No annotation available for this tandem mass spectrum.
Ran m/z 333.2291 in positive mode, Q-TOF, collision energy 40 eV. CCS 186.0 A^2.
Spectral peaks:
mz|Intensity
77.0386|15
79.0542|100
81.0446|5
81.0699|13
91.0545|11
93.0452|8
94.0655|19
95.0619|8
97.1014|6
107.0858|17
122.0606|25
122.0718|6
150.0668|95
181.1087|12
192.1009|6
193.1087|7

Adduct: [M+H]+
Formula: C18H28N4O2
Smiles: CCOC1CC(N(C)C(=O)c2ccc(N(C)C)nn2)C12CCCC2
